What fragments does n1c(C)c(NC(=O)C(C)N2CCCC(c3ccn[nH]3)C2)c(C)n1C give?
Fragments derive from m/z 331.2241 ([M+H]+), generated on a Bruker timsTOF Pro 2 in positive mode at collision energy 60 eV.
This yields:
strong (>30%): 178.1346 [C10H16N3+] 135.0924 [C8H11N2+] 96.0811 [C6H10N+] 81.0453 [C4H5N2+]
medium (5-30%): 121.0765 [C7H9N2+] 120.0685 [C7H8N2+] 109.0767 [C6H9N2+] 108.0813 [C7H10N+] 107.0608 [C6H7N2+] 95.0629 94.0653 [C6H8N+] 80.0497 [C5H6N+]
Ion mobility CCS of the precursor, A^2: 182.8
